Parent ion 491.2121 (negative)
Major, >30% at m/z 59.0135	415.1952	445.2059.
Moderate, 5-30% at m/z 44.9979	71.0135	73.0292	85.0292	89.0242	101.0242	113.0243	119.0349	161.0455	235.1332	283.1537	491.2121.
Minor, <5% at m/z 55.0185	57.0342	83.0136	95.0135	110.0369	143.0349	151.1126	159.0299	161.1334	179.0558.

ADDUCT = [M+HCOO]-
CANDIDATE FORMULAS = C22H35FO6S (+0.1 ppm), C16H34ClF2N6O2P (+0.3 ppm), C21H34O10 (-2.9 ppm); 78 CHNOPSFCl formulas within 5 ppm
FORMULA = C21H34O10
FRAGMENTS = 445.2059 C21H33O10-, 415.1952 C20H31O9-, 59.0135 C2H3O2-
NEUTRAL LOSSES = CH2O2 (formic acid from the adduct) to 445.2059
CLASS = Organooxygen compounds / Carbohydrates and carbohydrate conjugates
NP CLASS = Terpenoids > Sesquiterpenoids > Guaiane sesquiterpenoids
SMILES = CC(=O)C1CC(C(C)(C)OC2OC(CO)C(O)C(O)C2O)CCC2(CO)OC(=O)CC12
MAIN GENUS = Atractylodes
INSTRUMENT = Orbitrap ID-X
COLLISION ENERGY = merged NCE 20/30/60
